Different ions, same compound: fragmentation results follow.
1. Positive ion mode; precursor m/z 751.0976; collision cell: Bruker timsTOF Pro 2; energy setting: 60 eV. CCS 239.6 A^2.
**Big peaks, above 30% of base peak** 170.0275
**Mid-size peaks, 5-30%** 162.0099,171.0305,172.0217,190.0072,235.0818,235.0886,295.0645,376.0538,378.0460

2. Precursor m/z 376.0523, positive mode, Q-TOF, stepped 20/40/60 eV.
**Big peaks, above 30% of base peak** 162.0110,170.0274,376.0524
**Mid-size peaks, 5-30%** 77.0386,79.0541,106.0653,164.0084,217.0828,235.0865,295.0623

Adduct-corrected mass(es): 375.0452 from 751.0976 as [2M+H]+; 375.0450 from 376.0523 as [M+H]+.
So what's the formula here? C17H14ClN3O3S
Write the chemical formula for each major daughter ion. from the [M+H]+ precursor, 170.0274 C7H8NO2S+, 162.0110 C9H5ClN+, 106.0653 C7H8N+, 79.0541 C6H7+, 77.0386 C6H5+
Structure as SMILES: NS(=O)(=O)c1cccc(CNC(=O)c2cc(Cl)c3ccccc3n2)c1
